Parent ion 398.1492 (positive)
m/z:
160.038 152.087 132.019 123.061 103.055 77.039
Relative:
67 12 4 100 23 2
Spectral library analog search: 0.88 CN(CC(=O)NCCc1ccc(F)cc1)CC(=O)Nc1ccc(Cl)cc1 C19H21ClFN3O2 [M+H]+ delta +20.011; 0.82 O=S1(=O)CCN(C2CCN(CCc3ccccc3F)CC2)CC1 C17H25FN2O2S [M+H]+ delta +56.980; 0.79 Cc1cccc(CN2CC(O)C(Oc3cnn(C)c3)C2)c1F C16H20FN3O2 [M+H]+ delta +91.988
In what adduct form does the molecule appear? [M+H]+
exact_mass_neutral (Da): 397.1413
Formula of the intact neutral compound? C19H19F4N3O2
Which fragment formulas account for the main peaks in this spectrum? 152.087 C9H11FN+, 103.055 C8H7+
Motif-indicating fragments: 77.039 = phenyl
Annotated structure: Fc1c(F)ccc(NC(=O)CN(C)CC(=O)NCCc2ccc(F)cc2)c1F
Instrument: Bruker timsTOF Pro 2
Which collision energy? 60 eV
Collision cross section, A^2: 188.9
